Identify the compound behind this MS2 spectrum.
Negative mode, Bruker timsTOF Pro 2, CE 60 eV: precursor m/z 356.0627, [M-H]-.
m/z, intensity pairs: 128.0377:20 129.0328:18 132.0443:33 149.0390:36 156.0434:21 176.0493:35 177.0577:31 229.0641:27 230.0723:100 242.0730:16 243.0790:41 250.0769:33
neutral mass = 357.0696
precursor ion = C16H11FN5O2S-
fragments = 177.0577 C8H6FN4-
formula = C16H12FN5O2S
rdbe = 13
groups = aniline nitrogen, nitrile, sulfonamide, benzene ring, aryl fluoride
smiles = Cc1cccc(S(=O)(=O)Nc2cc(-c3nc[nH]n3)ccc2F)c1C#N
